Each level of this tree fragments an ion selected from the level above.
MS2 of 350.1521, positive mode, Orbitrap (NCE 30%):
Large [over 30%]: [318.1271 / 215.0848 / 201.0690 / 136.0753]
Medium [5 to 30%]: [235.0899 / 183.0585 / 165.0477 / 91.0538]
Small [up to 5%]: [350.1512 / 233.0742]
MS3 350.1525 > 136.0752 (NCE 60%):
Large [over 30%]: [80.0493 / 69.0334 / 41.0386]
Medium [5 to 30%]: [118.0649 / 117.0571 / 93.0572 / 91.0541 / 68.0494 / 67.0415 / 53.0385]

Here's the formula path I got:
C17H24N3O3S+ -(C9H14N2O2S)-> C8H10NO+
- Determine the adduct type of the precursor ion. [M+H]+
- Elemental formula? C17H23N3O3S
- Propose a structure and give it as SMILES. COC(=O)c1nc(NC(=O)CCCn2cccc2)sc1CC(C)C
